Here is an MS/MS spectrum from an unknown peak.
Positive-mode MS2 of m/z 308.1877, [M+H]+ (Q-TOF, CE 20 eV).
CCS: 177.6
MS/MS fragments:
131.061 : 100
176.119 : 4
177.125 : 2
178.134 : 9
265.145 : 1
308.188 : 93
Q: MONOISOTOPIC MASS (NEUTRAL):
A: 307.1797
Q: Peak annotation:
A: 178.134 C10H16N3+, 176.119 C10H14N3+, 131.061 C8H7N2+
Q: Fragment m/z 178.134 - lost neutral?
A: C8H6N2
Q: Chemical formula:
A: C18H21N5
Q: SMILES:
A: c1cc(CN2CCN(Cc3ccncc3)CC2)c2[nH]ncc2c1
